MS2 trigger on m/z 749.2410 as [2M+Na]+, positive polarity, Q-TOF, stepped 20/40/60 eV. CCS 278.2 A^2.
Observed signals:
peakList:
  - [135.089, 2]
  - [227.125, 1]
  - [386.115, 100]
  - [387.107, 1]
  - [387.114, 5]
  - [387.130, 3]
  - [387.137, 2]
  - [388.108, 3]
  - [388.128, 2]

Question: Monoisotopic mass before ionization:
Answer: 363.1253
Question: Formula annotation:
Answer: C17H21N3O4S
Question: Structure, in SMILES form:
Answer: CN(Cc1cn2c(n1)CCCC2)S(=O)(=O)c1ccc2c(c1)OCCO2
Question: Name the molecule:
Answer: N-({5H,6H,7H,8H-imidazo[1,2-a]pyridin-2-yl}methyl)-N-methyl-2,3-dihydro-1,4-benzodioxine-6-sulfonamide
